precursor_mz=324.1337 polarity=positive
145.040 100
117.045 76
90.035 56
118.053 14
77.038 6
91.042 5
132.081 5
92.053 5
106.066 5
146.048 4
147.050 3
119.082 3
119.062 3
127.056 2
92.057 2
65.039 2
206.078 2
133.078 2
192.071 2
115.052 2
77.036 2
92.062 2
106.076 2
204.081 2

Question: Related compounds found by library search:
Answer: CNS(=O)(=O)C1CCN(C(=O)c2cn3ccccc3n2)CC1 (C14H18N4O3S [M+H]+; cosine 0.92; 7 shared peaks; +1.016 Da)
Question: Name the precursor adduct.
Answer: [M+H]+
Question: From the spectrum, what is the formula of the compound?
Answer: C18H17N3O3
Question: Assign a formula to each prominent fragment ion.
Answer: 145.040 C8H5N2O+; 117.045 C7H5N2+; 90.035 C6H4N+
Question: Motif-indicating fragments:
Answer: 77.038 = phenyl
Question: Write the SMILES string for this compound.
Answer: CC(Cc1ccc(NC(=O)c2ccc3[nH]ncc3c2)cc1)C(=O)O
Question: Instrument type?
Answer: Bruker timsTOF Pro 2
Question: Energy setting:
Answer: 60 eV
Question: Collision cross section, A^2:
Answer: 176.8
